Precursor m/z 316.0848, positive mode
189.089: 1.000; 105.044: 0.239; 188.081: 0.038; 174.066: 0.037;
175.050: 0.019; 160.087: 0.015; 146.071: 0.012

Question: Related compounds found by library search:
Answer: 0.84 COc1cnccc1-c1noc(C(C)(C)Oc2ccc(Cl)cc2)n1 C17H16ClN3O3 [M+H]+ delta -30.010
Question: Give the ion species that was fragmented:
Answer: [M+H]+
Question: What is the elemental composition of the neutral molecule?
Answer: C16H14ClN3O2
Question: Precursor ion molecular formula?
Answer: C16H15ClN3O2+
Question: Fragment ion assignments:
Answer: 189.089 C10H11N3O+, 188.081 C10H10N3O+, 174.066 C9H8N3O+
Question: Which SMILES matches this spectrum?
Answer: CC(C)(Oc1ccc(Cl)cc1)c1nc(-c2ccncc2)no1
Question: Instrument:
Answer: Orbitrap ID-X
Question: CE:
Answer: NCE 30%
